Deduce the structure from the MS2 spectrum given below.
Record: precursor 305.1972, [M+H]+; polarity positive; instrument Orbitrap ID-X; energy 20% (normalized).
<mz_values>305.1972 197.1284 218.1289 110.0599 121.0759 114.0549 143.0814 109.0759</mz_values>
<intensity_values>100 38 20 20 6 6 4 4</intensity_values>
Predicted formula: C16H24N4O2. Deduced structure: CN(c1ccccn1)C1CCN(C(=O)N2CCOCC2)CC1.
